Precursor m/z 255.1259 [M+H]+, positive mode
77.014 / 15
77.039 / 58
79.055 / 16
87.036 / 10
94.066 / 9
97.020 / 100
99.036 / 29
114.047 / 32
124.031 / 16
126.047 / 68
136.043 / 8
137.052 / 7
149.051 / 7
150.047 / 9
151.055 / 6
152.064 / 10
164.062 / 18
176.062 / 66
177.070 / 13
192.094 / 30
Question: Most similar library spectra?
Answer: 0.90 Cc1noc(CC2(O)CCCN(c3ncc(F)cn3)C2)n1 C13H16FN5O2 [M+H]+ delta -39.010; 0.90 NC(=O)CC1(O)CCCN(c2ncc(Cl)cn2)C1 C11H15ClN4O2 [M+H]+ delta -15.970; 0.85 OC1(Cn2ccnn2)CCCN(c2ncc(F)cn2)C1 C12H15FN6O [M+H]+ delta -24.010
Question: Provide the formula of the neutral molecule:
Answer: C11H15FN4O2
Question: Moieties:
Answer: amide, alcohol, piperidine, pyrimidine, aryl fluoride
Question: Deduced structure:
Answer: NC(=O)CC1(O)CCCN(c2ncc(F)cn2)C1
Question: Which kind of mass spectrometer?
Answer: Bruker timsTOF Pro 2
Question: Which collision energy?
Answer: 60 eV
Question: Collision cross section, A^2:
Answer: 148.5
